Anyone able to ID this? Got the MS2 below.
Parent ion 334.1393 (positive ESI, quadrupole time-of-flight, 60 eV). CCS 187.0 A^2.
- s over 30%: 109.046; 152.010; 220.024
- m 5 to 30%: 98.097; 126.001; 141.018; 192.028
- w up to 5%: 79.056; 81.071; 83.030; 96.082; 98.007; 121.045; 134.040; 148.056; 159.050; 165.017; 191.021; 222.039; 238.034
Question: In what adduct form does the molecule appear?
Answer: [M+H]+
Question: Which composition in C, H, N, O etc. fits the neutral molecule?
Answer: C17H20FN3OS
Question: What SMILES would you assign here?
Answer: O=C(NCC1CCCNC1)c1csc(Cc2ccc(F)cc2)n1
